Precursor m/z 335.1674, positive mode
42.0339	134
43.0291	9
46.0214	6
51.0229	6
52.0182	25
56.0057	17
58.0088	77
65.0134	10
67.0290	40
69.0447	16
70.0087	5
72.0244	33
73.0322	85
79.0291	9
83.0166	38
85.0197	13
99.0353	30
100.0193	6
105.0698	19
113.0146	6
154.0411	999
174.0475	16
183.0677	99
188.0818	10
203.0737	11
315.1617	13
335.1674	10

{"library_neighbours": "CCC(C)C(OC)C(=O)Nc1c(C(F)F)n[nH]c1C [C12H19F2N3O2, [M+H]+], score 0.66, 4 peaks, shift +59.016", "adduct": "[M+H]+", "neutral_mass": "334.1605", "candidate_formulas": "C19H26O3S (-0.4 ppm), C17H20F2N4O (-1.2 ppm), C19H24ClFN2 (-3.2 ppm), C10H17F3N10 (+3.4 ppm), C16H27FO4S (-3.8 ppm); 20 CHNOPSFCl formulas within 5 ppm", "formula": "C17H20F2N4O", "precursor_ion": "C17H21F2N4O+", "fragments": "183.0677 C7H8FN4O+; 154.0411 C6H5FN3O+", "smiles": "Cn1ncc(NC(=O)N2CC(C)(C)C2c2ccccc2)c1C(F)F", "instrument": "Orbitrap ID-X, MSn scans merged into one pseudo-MS2", "collision_energy": "merged NCE 15/20/40/60"}
